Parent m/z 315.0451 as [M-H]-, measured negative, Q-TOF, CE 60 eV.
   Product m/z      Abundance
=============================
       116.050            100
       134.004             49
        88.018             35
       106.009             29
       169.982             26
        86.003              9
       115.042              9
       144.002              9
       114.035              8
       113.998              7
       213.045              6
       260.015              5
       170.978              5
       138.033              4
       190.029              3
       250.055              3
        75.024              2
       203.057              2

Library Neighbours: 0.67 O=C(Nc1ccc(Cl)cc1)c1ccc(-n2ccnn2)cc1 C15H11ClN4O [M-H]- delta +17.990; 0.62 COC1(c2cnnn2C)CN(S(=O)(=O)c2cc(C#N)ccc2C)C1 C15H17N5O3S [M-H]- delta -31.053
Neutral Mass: 316.0527
Formula: C15H10ClFN4O
Smiles: O=C(Nc1cc(F)cc(Cl)c1)c1cccc(-n2ccnn2)c1
